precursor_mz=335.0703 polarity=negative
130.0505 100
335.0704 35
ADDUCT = [M-H]-
FORMULA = C15H16N2O5S
FRAGMENTS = 130.0505 C5H8NO3-
SMILES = c1(C)oc(-c2cccs2)nc1CC(=O)N1CCOC(C(=O)O)C1
NAME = 4-{2-[5-methyl-2-(thiophen-2-yl)-1,3-oxazol-4-yl]acetyl}morpholine-2-carboxylic acid
INSTRUMENT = Bruker timsTOF Pro 2
COLLISION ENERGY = 20 eV
CCS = 182.2
